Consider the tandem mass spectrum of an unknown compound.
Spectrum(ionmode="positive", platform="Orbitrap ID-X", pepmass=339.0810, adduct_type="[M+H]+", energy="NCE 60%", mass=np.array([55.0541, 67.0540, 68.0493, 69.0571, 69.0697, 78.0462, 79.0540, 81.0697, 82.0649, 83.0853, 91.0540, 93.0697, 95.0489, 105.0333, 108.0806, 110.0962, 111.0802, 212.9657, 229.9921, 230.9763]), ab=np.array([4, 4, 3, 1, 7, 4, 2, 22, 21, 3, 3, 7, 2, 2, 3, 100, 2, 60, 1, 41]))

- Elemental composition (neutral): C14H19BrN4O
- SMILES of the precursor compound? O=C(NC12CCCC1NCC2)c1nn2c(c1Br)CCC2
